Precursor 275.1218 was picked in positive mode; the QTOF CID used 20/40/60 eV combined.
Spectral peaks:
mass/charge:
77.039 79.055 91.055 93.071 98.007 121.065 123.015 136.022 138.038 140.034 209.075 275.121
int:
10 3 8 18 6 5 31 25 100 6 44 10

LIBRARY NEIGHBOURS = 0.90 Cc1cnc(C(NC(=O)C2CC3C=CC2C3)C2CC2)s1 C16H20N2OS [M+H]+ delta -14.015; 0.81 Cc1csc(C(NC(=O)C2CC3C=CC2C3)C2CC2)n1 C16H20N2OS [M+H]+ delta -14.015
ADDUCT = [M+H]+
NEUTRAL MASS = 274.1140
FORMULA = C15H18N2OS
SMILES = O=C(NC(c1nccs1)C1CC1)C1CC2C=CC1C2
